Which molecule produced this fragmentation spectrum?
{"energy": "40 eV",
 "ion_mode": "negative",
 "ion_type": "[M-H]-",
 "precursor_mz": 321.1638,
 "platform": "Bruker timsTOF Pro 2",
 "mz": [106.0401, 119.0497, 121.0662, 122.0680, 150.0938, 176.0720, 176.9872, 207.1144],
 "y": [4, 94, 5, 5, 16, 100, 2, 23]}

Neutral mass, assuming [M-H]-: 321.1638 + 1.0073 = 322.1711 Da.
Taking C17H26N2O2S from the 29 candidates at 10 ppm (-1.3 ppm error, RDBE 6).
Assign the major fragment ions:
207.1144 C11H15N2O2-, loss of C6H10S
176.0720 C10H10NO2-, loss of C7H15NS
121.0662 C8H9O-, loss of C9H16N2OS
119.0497 C8H7O-, loss of C9H18N2OS
106.0401 C7H6O-, loss of C10H19N2OS
The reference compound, CSC1CCC(N(C)C(=O)NCCCc2ccc(O)cc2)C1, has the formula C17H26N2O2S.
